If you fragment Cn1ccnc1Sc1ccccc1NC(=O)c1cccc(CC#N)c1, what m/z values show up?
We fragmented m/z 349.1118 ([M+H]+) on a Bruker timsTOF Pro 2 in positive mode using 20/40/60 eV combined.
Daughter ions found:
{89.039, 21} {113.017, 3} {116.050, 67} {144.046, 97} {299.130, 15} {331.102, 23} {349.113, 100}
